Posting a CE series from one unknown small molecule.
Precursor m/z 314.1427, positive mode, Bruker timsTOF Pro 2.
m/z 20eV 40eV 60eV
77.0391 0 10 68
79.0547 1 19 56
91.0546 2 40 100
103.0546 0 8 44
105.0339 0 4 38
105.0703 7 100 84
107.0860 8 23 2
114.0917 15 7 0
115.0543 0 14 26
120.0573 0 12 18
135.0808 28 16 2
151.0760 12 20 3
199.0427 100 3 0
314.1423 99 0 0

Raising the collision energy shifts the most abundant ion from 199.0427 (C9H11O3S+) to 91.0546 (C7H7+).
{"adduct": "[M+H]+", "fragments": "199.0427 C9H11O3S+; 135.0808 C9H11O+; 120.0573 C8H8O+; 115.0543 C9H7+; 114.0917 C6H12NO+; 107.0860 C8H11+; 105.0703 C8H9+; 103.0546 C8H7+", "formula": "C15H23NO4S", "smiles": "COc1ccc(S(=O)(=O)N2CC(C)C(CO)C2)c(C)c1C"}
